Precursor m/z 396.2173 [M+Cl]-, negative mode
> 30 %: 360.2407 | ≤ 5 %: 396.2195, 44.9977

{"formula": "C19H31N5O2", "neutral_losses": "ClH (hydrogen chloride) to 360.2407", "smiles": "CN1CCC(N2CCC(CCNC(=O)c3ccc(C(N)=O)[nH]3)CC2)CC1", "instrument": "Orbitrap ID-X", "collision_energy": "NCE 20"}
